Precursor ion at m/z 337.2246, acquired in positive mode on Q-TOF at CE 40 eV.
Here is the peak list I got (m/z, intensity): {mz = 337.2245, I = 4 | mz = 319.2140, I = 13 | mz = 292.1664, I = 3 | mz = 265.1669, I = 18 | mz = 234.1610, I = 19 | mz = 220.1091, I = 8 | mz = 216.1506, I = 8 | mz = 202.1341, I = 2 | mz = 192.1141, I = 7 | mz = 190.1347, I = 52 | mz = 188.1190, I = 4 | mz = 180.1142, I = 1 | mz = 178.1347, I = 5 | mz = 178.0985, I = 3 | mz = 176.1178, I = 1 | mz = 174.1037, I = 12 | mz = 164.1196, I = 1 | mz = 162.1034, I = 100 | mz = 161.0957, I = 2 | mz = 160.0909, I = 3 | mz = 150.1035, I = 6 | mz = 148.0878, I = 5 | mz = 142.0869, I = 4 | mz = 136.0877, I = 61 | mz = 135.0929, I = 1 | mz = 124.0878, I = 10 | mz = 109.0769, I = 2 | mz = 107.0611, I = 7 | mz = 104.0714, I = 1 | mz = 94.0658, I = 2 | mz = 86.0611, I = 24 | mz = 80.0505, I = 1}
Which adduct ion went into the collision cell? [M+H]+
Write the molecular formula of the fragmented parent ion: C17H29N4O3+
Anyone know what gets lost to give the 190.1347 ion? C6H13NO3
Neutral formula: C17H28N4O3
Give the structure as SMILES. Cc1cnc(N2CC(COCC(=O)N(C)C)OC(C)(C)C2)nc1C
